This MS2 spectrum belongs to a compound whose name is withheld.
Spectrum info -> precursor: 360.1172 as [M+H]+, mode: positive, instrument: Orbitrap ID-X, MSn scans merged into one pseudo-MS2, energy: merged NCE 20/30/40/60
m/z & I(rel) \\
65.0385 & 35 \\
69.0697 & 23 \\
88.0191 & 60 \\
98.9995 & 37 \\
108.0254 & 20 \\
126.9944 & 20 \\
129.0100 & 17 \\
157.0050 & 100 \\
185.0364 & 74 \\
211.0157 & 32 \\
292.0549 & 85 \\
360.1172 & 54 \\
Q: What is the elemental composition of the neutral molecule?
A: C17H20ClF2NO3
Q: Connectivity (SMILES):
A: O=C(c1cc(Cl)c2c(c1)OCCCO2)N(CC(F)F)CC1CCC1
